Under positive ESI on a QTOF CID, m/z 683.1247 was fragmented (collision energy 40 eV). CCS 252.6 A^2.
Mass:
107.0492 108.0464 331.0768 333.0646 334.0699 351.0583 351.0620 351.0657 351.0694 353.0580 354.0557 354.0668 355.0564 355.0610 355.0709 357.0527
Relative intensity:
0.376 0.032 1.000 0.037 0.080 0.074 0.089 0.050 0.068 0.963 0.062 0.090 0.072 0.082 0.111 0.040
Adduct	[2M+Na]+
Formula	C16H14N2O4S
Fragments	107.0492 C7H7O+
Name	3-{[3-(4-methanesulfonylphenyl)-1,2,4-oxadiazol-5-yl]methyl}phenol
Smiles	c1cc(-c2noc(Cc3cccc(O)c3)n2)ccc1S(C)(=O)=O
